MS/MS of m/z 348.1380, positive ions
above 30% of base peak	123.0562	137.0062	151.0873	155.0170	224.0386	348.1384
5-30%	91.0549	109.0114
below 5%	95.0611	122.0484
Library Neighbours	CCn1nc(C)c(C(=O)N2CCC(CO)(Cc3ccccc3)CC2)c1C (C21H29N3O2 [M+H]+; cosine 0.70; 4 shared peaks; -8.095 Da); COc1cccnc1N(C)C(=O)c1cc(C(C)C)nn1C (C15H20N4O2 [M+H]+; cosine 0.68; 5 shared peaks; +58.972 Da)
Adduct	[M+H]+
Formula	C17H21N3O3S
Precursor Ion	C17H22N3O3S+
Fragments	224.0386 C10H10NO3S+, 155.0170 C7H7O2S+, 151.0873 C8H11N2O+, 137.0062 C7H5OS+, 123.0562 C6H7N2O+, 122.0484 C6H6N2O+, 109.0114 C6H5S+, 91.0549 C7H7+
Smiles	CCn1nc(C)c(C(=O)N2CCS(=O)(=O)c3ccccc3C2)c1C
Instrument	Bruker timsTOF Pro 2
Collision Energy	40 eV
Ccs	180.4
